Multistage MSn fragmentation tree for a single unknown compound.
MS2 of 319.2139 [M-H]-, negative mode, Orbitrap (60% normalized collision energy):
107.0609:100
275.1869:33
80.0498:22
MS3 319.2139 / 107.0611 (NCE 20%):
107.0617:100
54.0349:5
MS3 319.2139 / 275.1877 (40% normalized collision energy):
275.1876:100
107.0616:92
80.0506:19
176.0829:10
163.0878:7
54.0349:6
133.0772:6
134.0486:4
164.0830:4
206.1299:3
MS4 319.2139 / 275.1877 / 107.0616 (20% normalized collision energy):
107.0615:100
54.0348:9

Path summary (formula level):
C17H27N4O2-, minus C11H20N2O2 gives C6H7N2-
C17H27N4O2-, minus C2H4O gives C15H23N4O-, minus C9H16N2O gives C6H7N2-
Question: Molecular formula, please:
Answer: C17H28N4O2
Question: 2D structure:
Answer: C(C)(C)CN1CCN(C(=O)c2n[nH]c3c2CC(C)OC3C)CC1
